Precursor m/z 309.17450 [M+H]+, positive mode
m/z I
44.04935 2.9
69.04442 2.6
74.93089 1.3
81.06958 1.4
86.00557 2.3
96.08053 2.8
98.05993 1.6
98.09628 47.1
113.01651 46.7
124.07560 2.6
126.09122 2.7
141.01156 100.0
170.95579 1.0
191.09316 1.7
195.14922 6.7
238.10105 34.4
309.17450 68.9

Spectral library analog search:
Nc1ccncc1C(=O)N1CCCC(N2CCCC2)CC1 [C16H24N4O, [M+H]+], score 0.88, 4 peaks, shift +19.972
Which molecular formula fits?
C15H24N4OS
Main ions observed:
238.10105 C11H16N3OS+; 195.14922 C11H19N2O+; 141.01156 C5H5N2OS+; 113.01651 C4H5N2S+; 98.09628 C6H12N+
Can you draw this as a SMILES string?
CNc1ncc(C(=O)N2CCCC(N3CCCC3)CC2)s1
Instrument:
Orbitrap ID-X
Which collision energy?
NCE 20/30/60 merged
